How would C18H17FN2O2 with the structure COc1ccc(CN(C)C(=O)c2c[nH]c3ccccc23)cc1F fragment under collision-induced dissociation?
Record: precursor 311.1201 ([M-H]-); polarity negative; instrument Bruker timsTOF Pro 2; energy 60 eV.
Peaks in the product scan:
major: m/z 115.043 [C8H5N-] / 116.051 [C8H6N-] / 171.056 [C10H7N2O-]
moderate: m/z 110.016 / 136.021 / 138.036 / 152.052 [C8H7FNO-]
minor: m/z 114.035 [C8H4N-]
Collision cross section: 178.4
